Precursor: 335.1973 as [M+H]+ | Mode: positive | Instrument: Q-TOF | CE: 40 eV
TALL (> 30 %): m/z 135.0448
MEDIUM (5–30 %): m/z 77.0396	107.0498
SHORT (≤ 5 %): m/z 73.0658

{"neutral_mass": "334.1893", "fragments": "135.0448 C8H7O2+, 107.0498 C7H7O+, 77.0396 C6H5+", "diagnostic_ions": "135.0448 = methylenedioxybenzyl or methoxybenzoyl; 77.0396 = phenyl", "formula": "C18H26N2O4", "smiles": "COc1ccc(C(=O)N2CCCN(C(=O)C(C)(C)OC)CC2)cc1", "name": "2-methoxy-1-[4-(4-methoxybenzoyl)-1,4-diazepan-1-yl]-2-methylpropan-1-one"}
